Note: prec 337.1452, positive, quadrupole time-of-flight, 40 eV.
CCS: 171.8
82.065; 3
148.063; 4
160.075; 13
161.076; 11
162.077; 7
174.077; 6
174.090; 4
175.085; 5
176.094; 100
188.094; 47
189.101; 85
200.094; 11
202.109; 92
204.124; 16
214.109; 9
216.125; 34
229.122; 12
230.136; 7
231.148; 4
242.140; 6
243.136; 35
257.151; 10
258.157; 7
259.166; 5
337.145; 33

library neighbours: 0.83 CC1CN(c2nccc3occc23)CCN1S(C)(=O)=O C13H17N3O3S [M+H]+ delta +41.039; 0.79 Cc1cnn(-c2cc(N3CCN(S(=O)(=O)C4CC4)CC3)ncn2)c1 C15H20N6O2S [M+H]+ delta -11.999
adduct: [M+H]+
neutral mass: 336.1368
candidate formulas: C9H23F2N4O5P (+1.5 ppm), C16H23F3O2S (+2.5 ppm), C14H20N6O2S (+3.2 ppm), C13H22ClFN4O3 (+4.4 ppm), C13H19F3N4O3 (-8.9 ppm); 62 CHNOPSFCl formulas within 10 ppm
formula: C14H20N6O2S
fragments: 257.151 C13H17N6+; 243.136 C12H15N6+; 216.125 C11H14N5+; 204.124 C10H14N5+; 202.109 C10H12N5+; 200.094 C10H10N5+; 188.094 C9H10N5+; 176.094 C8H10N5+
smiles: CC1CN(c2ncnc3c2ncn3C2CC2)CCN1S(C)(=O)=O
